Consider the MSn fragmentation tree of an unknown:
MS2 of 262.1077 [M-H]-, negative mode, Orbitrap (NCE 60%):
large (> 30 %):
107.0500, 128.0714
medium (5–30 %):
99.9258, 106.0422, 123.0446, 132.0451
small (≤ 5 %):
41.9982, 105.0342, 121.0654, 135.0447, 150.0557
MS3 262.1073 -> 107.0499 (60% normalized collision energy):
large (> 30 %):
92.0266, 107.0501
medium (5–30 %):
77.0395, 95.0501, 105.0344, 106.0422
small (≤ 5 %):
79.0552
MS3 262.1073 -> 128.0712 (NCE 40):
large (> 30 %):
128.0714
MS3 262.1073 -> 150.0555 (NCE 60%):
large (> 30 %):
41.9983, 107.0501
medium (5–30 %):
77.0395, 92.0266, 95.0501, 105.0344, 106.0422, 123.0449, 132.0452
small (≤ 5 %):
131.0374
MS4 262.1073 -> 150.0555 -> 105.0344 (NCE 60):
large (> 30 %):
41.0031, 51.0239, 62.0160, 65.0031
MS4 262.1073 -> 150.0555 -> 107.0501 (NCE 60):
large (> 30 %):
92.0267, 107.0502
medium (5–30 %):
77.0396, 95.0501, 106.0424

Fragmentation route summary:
C14H16NO4- -(C7H9NO3)-> C7H7O-
C14H16NO4- -(C8H6O2)-> C6H10NO2-
C14H16NO4- -(C6H8O2)-> C8H8NO2- -(CH3NO)-> C7H5O-
C14H16NO4- -(C6H8O2)-> C8H8NO2- -(CHNO)-> C7H7O-
Candidate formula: C14H17NO4
Candidate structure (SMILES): Cc1ccc(O)c(C(=O)N2CCC(C(=O)O)CC2)c1
